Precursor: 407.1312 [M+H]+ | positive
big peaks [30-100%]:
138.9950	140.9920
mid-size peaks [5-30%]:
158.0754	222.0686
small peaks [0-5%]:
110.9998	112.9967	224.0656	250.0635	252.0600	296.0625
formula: C19H23ClN4O2S
smiles: CC(C)Cc1nnc(NC(=O)C2CCCN(C(=O)c3ccc(Cl)cc3)C2)s1
instrument: Bruker timsTOF Pro 2
collision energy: 40 eV
ccs: 199.3
